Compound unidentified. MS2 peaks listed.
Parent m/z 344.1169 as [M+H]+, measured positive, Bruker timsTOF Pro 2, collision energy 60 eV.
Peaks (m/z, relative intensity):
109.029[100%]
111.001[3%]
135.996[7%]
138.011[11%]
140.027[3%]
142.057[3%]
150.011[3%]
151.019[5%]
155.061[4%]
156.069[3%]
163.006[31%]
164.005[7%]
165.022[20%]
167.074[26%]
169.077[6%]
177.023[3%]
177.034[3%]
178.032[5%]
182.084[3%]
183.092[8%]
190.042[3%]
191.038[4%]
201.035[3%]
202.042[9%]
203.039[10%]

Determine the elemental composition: C18H18ClN3O2. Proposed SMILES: c1(C#N)cc(Cl)ccc1N1CCC(NC(=O)c2ccc(C)o2)CC1.
